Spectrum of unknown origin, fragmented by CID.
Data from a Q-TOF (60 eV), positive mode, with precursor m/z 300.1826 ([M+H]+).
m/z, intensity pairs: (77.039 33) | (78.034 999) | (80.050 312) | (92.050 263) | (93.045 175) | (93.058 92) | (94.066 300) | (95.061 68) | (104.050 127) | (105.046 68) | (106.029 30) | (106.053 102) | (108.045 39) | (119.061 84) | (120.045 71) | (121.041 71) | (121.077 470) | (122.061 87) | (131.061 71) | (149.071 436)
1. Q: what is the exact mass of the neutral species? 299.1746
2. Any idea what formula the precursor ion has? C16H22N5O+
3. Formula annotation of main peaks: 149.071 C8H9N2O+; 121.077 C7H9N2+; 78.034 C5H4N+
4. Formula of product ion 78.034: C5H4N+
5. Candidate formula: C16H21N5O
6. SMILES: n1(C2CCCN(C(=O)c3cccnc3N(C)C)C2)cccn1
